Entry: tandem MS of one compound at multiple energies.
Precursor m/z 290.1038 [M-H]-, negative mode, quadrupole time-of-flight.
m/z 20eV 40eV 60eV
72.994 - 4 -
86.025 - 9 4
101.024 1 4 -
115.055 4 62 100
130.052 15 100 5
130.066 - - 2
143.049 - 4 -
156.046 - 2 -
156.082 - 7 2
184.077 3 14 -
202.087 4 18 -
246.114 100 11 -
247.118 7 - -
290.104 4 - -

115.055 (C9H7-) becomes the base peak at high energy, while 246.114 (C14H16NO3-) holds that role at low energy.
Q: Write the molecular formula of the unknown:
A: C15H17NO5
Q: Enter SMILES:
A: O=C(NC1CC(C(=O)O)c2ccccc21)C1COCCO1
